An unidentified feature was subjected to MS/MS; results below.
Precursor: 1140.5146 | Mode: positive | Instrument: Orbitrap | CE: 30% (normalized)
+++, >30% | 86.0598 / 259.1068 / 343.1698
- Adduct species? [M+H]+
- Composition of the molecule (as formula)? C58H73N7O17
- Compound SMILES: CCCCCOc1ccc(-c2ccc(-c3ccc(C(=O)NC4CC(O)C(O)NC(=O)C5C(O)C(C)CN5C(=O)C(C(C)O)NC(=O)C(C(O)C(O)c5ccc(O)cc5)NC(=O)C5CC(O)CN5C(=O)C(C(C)O)NC4=O)cc3)cc2)cc1
- Compound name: Anidulafungin
